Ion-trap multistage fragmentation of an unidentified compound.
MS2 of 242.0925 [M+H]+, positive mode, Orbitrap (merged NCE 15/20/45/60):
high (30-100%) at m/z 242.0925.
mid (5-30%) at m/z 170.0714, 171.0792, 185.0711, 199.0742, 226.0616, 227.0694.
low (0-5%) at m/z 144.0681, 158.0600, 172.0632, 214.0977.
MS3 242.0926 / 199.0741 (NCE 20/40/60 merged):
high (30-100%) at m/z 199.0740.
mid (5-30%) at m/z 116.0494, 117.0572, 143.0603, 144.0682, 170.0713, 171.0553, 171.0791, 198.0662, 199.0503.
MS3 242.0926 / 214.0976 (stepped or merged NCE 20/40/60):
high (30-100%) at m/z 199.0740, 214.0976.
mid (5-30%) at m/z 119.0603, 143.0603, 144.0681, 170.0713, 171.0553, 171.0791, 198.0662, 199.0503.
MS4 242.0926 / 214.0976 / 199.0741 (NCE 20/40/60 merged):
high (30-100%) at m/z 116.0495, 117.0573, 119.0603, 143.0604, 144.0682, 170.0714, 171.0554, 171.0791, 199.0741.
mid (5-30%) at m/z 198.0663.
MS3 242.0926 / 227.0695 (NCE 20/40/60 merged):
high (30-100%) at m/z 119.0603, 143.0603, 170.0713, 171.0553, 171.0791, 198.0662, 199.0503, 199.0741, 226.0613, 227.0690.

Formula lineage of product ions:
C13H12N3O2+, minus C2H3O gives C11H9N3O+
C13H12N3O2+, minus CO gives C12H12N3O+, minus CH3 gives C11H9N3O+
C13H12N3O2+, minus CH3 gives C12H9N3O2+
formula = C13H11N3O2
smiles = COc1ccc2c(c1)C(=Cc1cnc[nH]1)C(=O)N2
